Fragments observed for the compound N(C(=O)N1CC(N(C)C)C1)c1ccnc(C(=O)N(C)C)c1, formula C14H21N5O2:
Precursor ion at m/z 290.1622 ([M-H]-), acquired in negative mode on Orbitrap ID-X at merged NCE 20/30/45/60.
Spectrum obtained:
41.9981 324 CNO-
143.0610 58
190.0614 22 C9H8N3O2-
219.0881 184 C10H11N4O2-
290.1621 999 C14H20N5O2-
